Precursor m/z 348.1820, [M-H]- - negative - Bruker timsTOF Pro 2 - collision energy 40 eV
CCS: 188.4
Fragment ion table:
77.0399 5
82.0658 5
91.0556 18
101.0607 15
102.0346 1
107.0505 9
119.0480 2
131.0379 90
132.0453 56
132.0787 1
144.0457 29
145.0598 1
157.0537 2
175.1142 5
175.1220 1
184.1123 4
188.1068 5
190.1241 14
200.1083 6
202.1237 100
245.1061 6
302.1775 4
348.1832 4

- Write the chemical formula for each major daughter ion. 202.1237 C13H16NO-; 190.1241 C12H16NO-; 144.0457 C9H6NO-; 132.0453 C8H6NO-; 131.0379 C8H5NO-; 107.0505 C7H7O-; 101.0607 C5H9O2-; 91.0556 C7H7-
- Top-ranked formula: C19H27NO5
- Calculate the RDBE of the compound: 7
- Any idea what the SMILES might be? CC(C)CC(NC(=O)c1ccccc1COC1CCOCC1)C(=O)O
